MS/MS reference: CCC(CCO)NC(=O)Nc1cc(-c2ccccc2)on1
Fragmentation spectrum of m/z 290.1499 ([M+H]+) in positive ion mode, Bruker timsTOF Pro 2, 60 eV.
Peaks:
77.0397 (62, C6H5+), 79.0555 (38, C6H7+), 89.0395 (38), 91.0553 (100), 104.0504 (23), 105.0347 (56), 106.0659 (40), 116.0505 (74, C8H6N+), 131.0609 (13, C8H7N2+), 132.0689 (21, C8H8N2+), 144.0456 (8, C9H6NO+)
CCS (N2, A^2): 171.4
